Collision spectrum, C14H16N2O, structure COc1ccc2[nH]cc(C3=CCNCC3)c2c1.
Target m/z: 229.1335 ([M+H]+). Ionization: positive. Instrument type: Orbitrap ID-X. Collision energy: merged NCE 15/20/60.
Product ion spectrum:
131.0728 | 0.05 [C9H9N+]; 154.0651 | 0.14 [C11H8N+]; 156.0808 | 0.03 [C11H10N+]; 157.0886 | 0.06 [C11H11N+]; 158.0726 | 0.03; 168.0809 | 0.08 [C12H10N+]; 169.0886 | 0.07 [C12H11N+]; 170.0602 | 0.07 [C11H8NO+]; 184.0759 | 0.03 [C12H10NO+]; 185.0837 | 0.06 [C12H11NO+]; 200.1070 | 1.00 [C13H14NO+]; 229.1337 | 0.02 [C14H17N2O+]
